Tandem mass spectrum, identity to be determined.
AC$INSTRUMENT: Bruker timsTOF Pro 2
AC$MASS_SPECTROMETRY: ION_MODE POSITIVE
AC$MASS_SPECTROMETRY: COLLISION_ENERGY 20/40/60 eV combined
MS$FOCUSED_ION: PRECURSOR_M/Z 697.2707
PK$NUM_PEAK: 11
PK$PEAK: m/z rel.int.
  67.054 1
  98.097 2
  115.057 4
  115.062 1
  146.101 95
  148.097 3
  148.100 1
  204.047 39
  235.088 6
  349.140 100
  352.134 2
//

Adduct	[2M+H]+
Formula	C18H21FN2O2S
Smiles	CSC1CCCC1N(C)C(=O)c1c[nH]c2c(C)cc(F)cc2c1=O
